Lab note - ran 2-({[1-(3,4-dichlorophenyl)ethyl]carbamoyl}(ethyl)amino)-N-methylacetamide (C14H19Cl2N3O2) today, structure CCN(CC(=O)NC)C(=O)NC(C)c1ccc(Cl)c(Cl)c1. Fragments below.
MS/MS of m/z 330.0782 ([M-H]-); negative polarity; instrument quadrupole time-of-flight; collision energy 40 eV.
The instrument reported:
BIG PEAKS [> 30 %] at m/z 115.0883.
MID-SIZE PEAKS [5–30 %] at m/z 87.0561, 99.0562, 112.0277, 113.0715.
